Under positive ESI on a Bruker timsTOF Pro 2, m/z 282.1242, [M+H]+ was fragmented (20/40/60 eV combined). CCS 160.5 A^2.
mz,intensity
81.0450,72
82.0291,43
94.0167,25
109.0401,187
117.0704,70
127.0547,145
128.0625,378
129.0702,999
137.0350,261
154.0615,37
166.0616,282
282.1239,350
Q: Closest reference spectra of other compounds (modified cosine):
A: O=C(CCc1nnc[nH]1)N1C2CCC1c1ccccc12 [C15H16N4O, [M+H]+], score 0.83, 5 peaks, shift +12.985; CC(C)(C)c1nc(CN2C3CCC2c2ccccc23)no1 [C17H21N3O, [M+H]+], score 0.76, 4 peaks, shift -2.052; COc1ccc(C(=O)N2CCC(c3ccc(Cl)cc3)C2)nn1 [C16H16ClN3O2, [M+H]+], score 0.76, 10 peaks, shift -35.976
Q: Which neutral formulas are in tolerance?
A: C10H21Cl2N5 (-1.7 ppm), C16H15N3O2 (+1.8 ppm), C8H16F5N3O2 (+2.3 ppm), C10H17F2N3O4 (-6.4 ppm); 21 CHNOPSFCl formulas within 10 ppm
Q: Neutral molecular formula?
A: C16H15N3O2
Q: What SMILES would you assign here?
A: COc1ccc(C(=O)NC2C3Cc4ccccc4C32)nn1
